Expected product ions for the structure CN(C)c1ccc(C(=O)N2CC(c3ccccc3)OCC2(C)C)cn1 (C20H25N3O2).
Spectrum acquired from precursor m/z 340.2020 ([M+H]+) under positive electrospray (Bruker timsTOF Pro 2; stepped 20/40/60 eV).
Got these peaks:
High [>30%]: 340.2026 [C20H26N3O2+]. Mid [5-30%]: 121.0763 [C7H9N2+] / 122.0842 [C7H10N2+] / 135.0557 [C7H7N2O+] / 149.0715 [C8H9N2O+] / 151.0870 [C8H11N2O+] / 268.1449 [C16H18N3O+]. Low [<5%]: 80.0495 [C5H6N+] / 94.0652 [C6H8N+] / 107.0604 [C6H7N2+] / 120.0686 [C7H8N2+] / 148.0874 [C8H10N3+] / 177.0905 / 223.0867 [C14H11N2O+] / 284.1399 [C16H18N3O2+].
